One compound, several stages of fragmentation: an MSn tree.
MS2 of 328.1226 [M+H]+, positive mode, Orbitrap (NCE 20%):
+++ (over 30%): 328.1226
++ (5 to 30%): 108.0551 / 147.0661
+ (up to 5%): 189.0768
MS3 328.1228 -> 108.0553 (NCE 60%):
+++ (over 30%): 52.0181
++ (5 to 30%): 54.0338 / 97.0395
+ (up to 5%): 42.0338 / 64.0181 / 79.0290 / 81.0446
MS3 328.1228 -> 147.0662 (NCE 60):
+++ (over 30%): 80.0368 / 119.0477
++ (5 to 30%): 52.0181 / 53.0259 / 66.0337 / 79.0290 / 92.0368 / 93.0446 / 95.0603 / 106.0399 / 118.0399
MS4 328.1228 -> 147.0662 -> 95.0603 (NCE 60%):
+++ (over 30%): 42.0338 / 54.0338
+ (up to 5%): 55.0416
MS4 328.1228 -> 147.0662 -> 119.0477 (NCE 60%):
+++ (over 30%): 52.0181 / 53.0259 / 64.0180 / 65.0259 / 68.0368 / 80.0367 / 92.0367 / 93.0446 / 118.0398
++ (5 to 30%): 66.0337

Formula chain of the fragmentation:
C16H18N5OS+ -(C9H11NOS)-> C7H7N4+ -(C2N2)-> C5H7N2+
C16H18N5OS+ -(C9H11NOS)-> C7H7N4+ -(CH2N)-> C6H5N3+
{"formula": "C16H17N5OS", "smiles": "CSc1ccc(NC(=O)CCNc2cnc3cnccn23)cc1", "name": "3-({IMIDAZO[1,2-A]PYRAZIN-3-YL}AMINO)-N-[4-(METHYLSULFANYL)PHENYL]PROPANAMIDE"}
